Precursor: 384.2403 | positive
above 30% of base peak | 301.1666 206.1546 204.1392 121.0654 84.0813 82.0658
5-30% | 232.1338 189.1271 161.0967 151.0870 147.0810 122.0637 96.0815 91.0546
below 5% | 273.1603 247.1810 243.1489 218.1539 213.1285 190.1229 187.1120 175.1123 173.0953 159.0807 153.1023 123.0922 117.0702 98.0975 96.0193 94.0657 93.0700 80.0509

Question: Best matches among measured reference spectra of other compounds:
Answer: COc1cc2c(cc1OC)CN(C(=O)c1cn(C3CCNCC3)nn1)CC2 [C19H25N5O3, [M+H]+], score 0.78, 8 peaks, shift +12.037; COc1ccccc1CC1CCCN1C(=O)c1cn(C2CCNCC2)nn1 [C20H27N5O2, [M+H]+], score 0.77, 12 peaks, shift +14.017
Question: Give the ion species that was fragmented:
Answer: [M+H]+
Question: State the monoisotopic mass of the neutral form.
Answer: 383.2321
Question: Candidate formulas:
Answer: C18H38FNO2S2 (+0.6 ppm), C21H29N5O2 (+2.3 ppm), C15H31F2N5O4 (-3.6 ppm), C16H27F2N9 (-7.1 ppm); 35 CHNOPSFCl formulas within 10 ppm
Question: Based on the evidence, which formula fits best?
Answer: C21H29N5O2
Question: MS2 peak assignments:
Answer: 301.1666 C16H21N4O2+, 206.1546 C13H20NO+, 204.1392 C13H18NO+, 121.0654 C8H9O+, 84.0813 C5H10N+
Question: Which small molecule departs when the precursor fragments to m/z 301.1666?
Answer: C5H9N
Question: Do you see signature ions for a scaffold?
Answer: 91.0546 = benzyl/tropylium; 84.0813 = tetrahydropyridinium (piperidine type)
Question: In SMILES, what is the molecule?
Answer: COc1ccccc1CC1CCN(C(=O)c2cn(C3CCNCC3)nn2)CC1
Question: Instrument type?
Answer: Bruker timsTOF Pro 2
Question: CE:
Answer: 40 eV
Question: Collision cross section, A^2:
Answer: 201.4
